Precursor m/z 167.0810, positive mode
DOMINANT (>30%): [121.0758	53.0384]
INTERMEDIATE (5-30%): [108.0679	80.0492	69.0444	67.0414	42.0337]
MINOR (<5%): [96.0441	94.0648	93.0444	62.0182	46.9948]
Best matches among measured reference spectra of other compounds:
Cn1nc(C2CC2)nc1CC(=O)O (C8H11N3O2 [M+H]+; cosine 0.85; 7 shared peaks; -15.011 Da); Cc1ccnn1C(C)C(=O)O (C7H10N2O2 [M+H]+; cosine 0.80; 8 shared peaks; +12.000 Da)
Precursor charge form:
[M+H]+
Uncharged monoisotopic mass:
166.0742
Neutral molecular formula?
C8H10N2O2
What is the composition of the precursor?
C8H11N2O2+
Resolved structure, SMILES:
Cc1nccc(CCC(=O)O)n1
Which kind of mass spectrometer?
Orbitrap ID-X
CE:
60% (normalized)
